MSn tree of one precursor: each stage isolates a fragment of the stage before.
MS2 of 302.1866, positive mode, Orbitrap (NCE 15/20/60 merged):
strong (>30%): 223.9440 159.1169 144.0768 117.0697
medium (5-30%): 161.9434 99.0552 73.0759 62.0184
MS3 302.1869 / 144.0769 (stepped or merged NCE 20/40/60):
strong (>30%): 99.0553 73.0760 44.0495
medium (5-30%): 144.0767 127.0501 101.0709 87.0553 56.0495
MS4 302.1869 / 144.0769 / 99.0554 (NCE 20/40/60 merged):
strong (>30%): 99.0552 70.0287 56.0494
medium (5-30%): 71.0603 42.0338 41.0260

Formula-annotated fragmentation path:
C17H24N3O2+, minus C12H14 gives C5H10N3O2+, minus CH3NO gives C4H7N2O+
{"adduct": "[M+H]+", "formula": "C17H23N3O2", "smiles": "CC1(C)CCC(NC(=O)N2CCNC(=O)C2)c2ccccc21"}
